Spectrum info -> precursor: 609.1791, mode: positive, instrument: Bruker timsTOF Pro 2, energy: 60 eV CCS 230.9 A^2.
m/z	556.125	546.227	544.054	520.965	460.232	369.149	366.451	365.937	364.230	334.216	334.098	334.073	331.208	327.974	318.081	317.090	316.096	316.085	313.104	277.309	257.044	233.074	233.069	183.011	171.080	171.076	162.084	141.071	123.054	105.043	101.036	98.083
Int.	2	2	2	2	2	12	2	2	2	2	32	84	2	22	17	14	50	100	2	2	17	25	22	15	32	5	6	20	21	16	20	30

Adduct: [2M+Na]+
Fragments: 123.054 C4H8N2NaO+; 105.043 C4H6N2Na+
Formula: C12H15N5O2S
Groups: amide; thiophene
Smiles: CNC(=O)C(C)NC(=O)c1cn(Cc2cccs2)nn1
